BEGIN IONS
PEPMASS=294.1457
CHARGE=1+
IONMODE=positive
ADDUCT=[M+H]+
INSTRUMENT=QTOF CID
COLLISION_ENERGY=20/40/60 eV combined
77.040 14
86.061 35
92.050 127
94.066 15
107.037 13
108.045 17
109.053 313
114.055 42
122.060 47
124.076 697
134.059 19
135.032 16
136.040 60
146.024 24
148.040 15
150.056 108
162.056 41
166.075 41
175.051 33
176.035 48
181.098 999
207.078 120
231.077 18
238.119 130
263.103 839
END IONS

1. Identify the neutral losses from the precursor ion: CH5N (methylamine) to 263.103
2. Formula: C14H19N3O4
3. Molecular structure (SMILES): CCC(=O)NCC(=O)Nc1cc(C(=O)NC)ccc1OC
4. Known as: 4-methoxy-N-methyl-3-(2-propanamidoacetamido)benzamide
